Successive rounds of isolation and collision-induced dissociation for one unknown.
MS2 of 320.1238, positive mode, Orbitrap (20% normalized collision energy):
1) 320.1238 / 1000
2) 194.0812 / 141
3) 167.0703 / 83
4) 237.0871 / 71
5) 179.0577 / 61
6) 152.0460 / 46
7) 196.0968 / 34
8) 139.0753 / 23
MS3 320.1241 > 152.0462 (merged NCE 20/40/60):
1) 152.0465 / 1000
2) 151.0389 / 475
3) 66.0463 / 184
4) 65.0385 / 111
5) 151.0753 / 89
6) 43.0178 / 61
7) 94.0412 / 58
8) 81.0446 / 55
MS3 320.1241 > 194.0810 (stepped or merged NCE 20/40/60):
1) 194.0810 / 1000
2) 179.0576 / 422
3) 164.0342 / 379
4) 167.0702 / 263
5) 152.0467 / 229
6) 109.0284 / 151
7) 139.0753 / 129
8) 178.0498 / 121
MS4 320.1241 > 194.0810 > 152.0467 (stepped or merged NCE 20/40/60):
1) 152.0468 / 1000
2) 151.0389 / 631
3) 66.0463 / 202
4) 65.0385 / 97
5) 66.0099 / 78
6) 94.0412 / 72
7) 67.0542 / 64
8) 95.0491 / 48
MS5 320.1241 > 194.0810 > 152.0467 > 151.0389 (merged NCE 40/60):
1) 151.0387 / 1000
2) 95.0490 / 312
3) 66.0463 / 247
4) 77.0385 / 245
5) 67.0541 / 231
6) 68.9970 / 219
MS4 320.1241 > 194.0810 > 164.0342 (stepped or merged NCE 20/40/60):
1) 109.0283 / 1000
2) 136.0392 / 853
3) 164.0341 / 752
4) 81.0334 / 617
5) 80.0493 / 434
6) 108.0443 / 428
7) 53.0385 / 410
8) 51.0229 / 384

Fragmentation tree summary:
C15H18N3O5+ -(C9H12O3)-> C6H6N3O2+
C15H18N3O5+ -(C5H6N2O2)-> C10H12NO3+ -(C2H4N)-> C8H8O3+ -(H)-> C8H7O3+
C15H18N3O5+ -(C5H6N2O2)-> C10H12NO3+ -(C2H6)-> C8H6NO3+
Adduct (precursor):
[M+H]+
Molecular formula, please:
C15H17N3O5
Enter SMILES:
COc1cc(OC)c(OC)cc1C=NNC(=O)c1cc(C)on1
